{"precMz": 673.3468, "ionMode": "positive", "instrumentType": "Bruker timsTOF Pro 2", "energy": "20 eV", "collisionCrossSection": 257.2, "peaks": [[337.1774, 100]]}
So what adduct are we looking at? [2M+H]+. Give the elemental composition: C18H20N6O. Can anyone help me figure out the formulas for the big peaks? 337.1774 C18H21N6O+. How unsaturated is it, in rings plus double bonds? 12.
